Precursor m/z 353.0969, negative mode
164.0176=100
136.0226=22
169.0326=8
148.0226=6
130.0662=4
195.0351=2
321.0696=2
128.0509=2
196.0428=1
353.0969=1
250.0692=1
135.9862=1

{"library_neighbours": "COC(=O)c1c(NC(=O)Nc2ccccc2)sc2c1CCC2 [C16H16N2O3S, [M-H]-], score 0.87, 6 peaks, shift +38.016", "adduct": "[M-H]-", "neutral_mass": "354.1038", "formula": "C19H18N2O3S", "precursor_ion": "C19H17N2O3S-", "rdbe": "12", "smiles": "COC(=O)c1c(NC(=O)Cc2c[nH]c3ccccc23)sc2c1CCC2", "instrument": "Bruker timsTOF Pro 2", "collision_energy": "40 eV", "ccs": "181.7"}
